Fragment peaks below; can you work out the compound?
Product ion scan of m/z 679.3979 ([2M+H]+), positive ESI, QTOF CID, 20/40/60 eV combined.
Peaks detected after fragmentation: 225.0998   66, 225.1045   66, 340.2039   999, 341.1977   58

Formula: C20H25N3O2
Name: 3-(2-hydroxycyclohexyl)-1-{1-[4-(pyridin-4-yl)phenyl]ethyl}urea
Smiles: CC(NC(=O)NC1CCCCC1O)c1ccc(-c2ccncc2)cc1
